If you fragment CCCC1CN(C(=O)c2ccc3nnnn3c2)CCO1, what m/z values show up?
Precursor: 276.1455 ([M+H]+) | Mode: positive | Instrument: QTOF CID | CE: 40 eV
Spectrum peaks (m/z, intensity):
Peak m/z	119.025	107.061	220.145	79.029	176.083	91.029	134.072	80.050	78.034	93.045	166.124	105.045	121.077	126.092	132.057	121.040	84.044	94.065	104.050	132.069
Relative	100	88	74	48	46	40	39	36	34	33	30	29	22	18	17	16	13	11	10	10
assignment	-	-	-	-	-	-	-	C5H6N+	C5H4N+	-	-	-	-	C7H12NO+	-	-	C4H6NO+	C6H8N+	-	-
CCS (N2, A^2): 171.7
